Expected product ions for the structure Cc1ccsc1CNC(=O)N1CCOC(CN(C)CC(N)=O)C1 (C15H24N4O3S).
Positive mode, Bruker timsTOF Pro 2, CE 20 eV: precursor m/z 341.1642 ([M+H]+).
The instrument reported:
BIG PEAKS (>30%) | 111.0267 [C6H7S+]
MID-SIZE PEAKS (5-30%) | 214.1191 [C9H16N3O3+] / 231.1458 [C9H19N4O3+] / 243.1457 [C10H19N4O3+] / 341.1648 [C15H25N4O3S+]
SMALL PEAKS (<5%) | 101.0713 [C4H9N2O+] / 229.1300 [C9H17N4O3+] / 298.1589 [C14H24N3O2S+]
Collision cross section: 173.8
